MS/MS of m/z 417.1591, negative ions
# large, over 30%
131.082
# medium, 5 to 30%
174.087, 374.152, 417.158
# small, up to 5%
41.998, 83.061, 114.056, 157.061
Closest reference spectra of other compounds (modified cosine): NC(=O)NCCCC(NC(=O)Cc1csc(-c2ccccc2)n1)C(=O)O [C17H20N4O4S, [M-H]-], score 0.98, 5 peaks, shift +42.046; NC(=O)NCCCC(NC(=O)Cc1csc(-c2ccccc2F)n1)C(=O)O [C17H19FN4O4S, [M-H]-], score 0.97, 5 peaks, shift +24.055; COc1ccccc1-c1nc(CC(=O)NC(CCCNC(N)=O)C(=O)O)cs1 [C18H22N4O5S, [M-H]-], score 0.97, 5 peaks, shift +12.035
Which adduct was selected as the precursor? [M-H]-
Anyone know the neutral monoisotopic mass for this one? 418.1675
Formula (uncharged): C20H26N4O4S
Peak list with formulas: 374.152 C19H24N3O3S-; 174.087 C6H12N3O3-; 131.082 C5H11N2O2-
In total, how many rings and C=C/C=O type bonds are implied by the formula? 10
What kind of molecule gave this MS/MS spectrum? Organic acids and derivatives > Carboxylic acids and derivatives > Amino acids, peptides, and analogues
Annotated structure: CC(C)c1ccc(-c2nc(CC(=O)NC(CCCNC(N)=O)C(=O)O)cs2)cc1
Which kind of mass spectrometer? Orbitrap ID-X, MSn scans merged into one pseudo-MS2
CE: merged NCE 20/30/40/60
